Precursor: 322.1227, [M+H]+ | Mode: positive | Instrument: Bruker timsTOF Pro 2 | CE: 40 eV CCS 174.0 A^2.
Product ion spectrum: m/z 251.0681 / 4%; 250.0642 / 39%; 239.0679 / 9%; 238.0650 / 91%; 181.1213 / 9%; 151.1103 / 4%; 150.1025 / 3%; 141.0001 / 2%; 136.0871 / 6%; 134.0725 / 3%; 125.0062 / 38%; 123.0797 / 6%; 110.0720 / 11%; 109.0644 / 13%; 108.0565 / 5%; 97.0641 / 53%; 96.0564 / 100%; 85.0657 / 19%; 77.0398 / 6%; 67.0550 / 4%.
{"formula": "C15H19N3O3S", "groups": "aniline nitrogen, sulfonamide, benzene ring, pyrazole", "smiles": "Cc1c(NS(=O)(=O)c2ccccc2)cnn1C1CCOCC1", "name": "N-[5-methyl-1-(oxan-4-yl)-1H-pyrazol-4-yl]benzenesulfonamide"}
